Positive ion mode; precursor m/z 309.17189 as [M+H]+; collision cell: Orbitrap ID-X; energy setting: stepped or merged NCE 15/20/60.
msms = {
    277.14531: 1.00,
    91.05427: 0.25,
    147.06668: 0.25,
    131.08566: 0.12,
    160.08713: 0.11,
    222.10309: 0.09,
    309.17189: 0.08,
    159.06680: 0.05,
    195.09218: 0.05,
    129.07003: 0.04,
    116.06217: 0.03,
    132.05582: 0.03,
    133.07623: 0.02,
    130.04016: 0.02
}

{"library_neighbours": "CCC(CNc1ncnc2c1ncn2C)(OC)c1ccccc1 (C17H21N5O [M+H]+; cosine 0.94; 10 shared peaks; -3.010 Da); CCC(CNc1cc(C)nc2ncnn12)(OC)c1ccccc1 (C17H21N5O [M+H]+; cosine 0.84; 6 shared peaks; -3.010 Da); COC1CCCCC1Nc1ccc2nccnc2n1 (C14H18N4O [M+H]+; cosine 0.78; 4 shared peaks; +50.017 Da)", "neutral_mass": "308.1637", "candidate_formulas": "C18H20N4O (+2.9 ppm), C14H28O5S (-3.7 ppm), C8H18F2N10O (+4.2 ppm); 13 CHNOPSFCl formulas within 5 ppm", "formula": "C18H20N4O", "fragments": "277.14531 C17H17N4+, 159.06680 C8H7N4+, 147.06668 C7H7N4+, 131.08566 C10H11+, 91.05427 C7H7+", "neutral_losses": "CH4O (methanol) to 277.14531", "smiles": "CCC(CNc1ncnc2cnccc12)(OC)c1ccccc1", "name": "N-(2-Methoxy-2-phenylbutyl)pyrido[3,4-d]pyrimidin-4-amine"}
